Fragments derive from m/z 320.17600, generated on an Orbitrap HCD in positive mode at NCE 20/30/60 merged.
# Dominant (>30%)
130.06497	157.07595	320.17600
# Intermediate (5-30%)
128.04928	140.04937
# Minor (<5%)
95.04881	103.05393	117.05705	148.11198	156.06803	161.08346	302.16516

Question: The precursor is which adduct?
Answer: [M+H]+
Question: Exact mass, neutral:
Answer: 319.1685
Question: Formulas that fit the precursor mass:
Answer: C20H21N3O (+0.8 ppm), C14H26ClF4N (-0.8 ppm), C9H24ClF2N7O (-3.7 ppm); 13 CHNOPSFCl formulas within 5 ppm
Question: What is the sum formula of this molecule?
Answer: C20H21N3O
Question: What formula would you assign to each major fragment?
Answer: 157.07595 C10H9N2+; 140.04937 C10H6N+; 130.06497 C9H8N+
Question: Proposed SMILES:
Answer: Cc1cc(C)c(NC(=O)Cn2ccc(-c3ccccc3)n2)c(C)c1
Question: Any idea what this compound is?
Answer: N-mesityl-2-(3-phenyl-1H-pyrazol-1-yl)acetamide
